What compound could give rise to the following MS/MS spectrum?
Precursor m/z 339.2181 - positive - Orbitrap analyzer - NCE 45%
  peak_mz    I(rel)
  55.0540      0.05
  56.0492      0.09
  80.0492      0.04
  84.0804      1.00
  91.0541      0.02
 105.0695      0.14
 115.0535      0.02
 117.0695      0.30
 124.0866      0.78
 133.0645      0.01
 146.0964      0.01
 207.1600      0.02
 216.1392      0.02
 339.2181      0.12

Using [M+H]+, the arithmetic 339.2181 - 1.0073 gives 338.2108 Da for M.
13 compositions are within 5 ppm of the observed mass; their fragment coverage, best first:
C17H27FN4O2 -2.9 ppm, 100%
C20H26N4O +0.5 ppm, 99%
C10H27FN10S -4.9 ppm, 80%
C10H24F2N10O +1.7 ppm, 79%
Coverage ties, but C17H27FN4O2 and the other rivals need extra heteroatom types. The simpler C20H26N4O is right (+0.5 ppm; RDBE 10).
Interpreting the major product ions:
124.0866 C6H10N3+, loss of C14H17NO
117.0695 C9H9+, loss of C11H18N4O
105.0695 C8H9+, loss of C12H18N4O
84.0804 C5H10N+, loss of C15H17N3O; tetrahydropyridinium (piperidine type)
80.0492 C5H6N+, loss of C15H21N3O
56.0492 C3H6N+, loss of C17H21N3O
55.0540 C4H7+, loss of C16H20N4O
Identified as Cc1cc(N(C)C2CCN(C(=O)CCc3ccccc3)CC2)ncn1 (molecular formula C20H26N4O).
